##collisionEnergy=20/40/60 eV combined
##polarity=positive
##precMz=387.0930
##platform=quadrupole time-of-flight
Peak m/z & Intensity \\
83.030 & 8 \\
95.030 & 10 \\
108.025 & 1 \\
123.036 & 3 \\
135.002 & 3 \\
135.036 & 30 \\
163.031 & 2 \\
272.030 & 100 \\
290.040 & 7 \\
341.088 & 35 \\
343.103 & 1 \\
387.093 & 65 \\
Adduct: [M+H]+. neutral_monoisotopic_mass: 386.0849. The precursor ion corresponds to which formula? C18H16FN4O3S+. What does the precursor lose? CH2O2 (formic acid (or H2O + CO)) to 341.088. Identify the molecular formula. C18H15FN4O3S. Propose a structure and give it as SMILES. O=C(O)C1CCCN1C(=O)c1nc(-c2cccs2)n(-c2ccc(F)cc2)n1.
